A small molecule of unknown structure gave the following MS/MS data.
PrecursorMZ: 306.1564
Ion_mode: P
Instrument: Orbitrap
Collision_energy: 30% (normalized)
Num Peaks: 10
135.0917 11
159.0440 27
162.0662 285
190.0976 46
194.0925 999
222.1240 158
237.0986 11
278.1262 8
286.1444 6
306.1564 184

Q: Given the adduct [M+H]+, what is the neutral mass? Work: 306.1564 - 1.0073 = 305.1491 Da.
Even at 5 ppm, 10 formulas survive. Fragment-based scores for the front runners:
C14H19N5O3 +1.1 ppm, 99%
C12H21F2N5S +1.8 ppm, 12%
C14H27NO2S2 +2.6 ppm, 1%
C9H20ClN9O +3.9 ppm, 80%
Top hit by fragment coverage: C14H19N5O3 [+1.1 ppm, RDBE 8]
Interpretation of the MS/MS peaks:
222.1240 C11H16N3O2+, loss of C3H4N2O
194.0925 C9H12N3O2+, loss of C5H8N2O
190.0976 C10H12N3O+, loss of C4H8N2O2
162.0662 C8H8N3O+, loss of C6H12N2O2
The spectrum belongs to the C14H19N5O3 compound CCOc1cc(N2CC(OC)CC2c2nnc(C)o2)ncn1.
Without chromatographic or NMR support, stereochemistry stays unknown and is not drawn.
